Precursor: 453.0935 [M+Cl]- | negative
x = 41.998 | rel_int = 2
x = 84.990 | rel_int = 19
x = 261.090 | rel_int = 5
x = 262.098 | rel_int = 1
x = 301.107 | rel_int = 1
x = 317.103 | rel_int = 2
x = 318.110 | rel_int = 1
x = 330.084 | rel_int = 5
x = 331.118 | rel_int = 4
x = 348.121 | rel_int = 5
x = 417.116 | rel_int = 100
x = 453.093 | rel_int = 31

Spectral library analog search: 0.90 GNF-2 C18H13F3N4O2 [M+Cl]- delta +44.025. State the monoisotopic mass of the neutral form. 418.1253. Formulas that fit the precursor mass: C15H26ClF2N2O5P (+1.2 ppm), C17H21ClF6N2O (-1.3 ppm), C20H17F3N4O3 (-2.8 ppm), C19H25Cl2FN2O3 (+3.5 ppm), C14H24F2N2O8S (+4.7 ppm); 107 CHNOPSFCl formulas within 5 ppm. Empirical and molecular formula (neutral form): C20H17F3N4O3. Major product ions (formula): 417.116 C20H16F3N4O3-; 331.118 C17H14F3N4-; 84.990 CF3O-. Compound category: Organoheterocyclic compounds > Diazines > Pyrimidines and pyrimidine derivatives. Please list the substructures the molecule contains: amide; alcohol; aniline nitrogen; benzene ring; pyrimidine; trifluoromethyl. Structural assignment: O=C(NCCO)c1cccc(-c2cc(Nc3ccc(OC(F)(F)F)cc3)ncn2)c1. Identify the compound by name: GNF-5. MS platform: Orbitrap ID-X. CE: NCE 15/20/60 merged.
